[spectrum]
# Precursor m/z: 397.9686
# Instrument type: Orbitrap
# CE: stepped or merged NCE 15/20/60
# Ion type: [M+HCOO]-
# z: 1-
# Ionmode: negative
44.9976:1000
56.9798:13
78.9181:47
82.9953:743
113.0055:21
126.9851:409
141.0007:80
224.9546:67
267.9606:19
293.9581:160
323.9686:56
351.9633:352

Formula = C14H12BrNO3S
Smiles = O=C(COC(=O)c1ccsc1)NCc1ccc(Br)cc1
